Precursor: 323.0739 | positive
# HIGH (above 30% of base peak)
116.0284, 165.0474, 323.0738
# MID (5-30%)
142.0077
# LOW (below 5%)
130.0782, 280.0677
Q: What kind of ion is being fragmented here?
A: [M+H]+
Q: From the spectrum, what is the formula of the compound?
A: C14H15ClN4OS
Q: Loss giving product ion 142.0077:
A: C10H12ClN
Q: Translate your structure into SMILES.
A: Cc1nnc(NC(=O)NC(c2ccc(Cl)cc2)C2CC2)s1
Q: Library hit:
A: 1-[(4-chlorophenyl)(cyclopropyl)methyl]-3-(5-methyl-1,3,4-thiadiazol-2-yl)urea
Q: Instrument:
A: Bruker timsTOF Pro 2
Q: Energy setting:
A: 20 eV
Q: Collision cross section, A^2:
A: 178.4
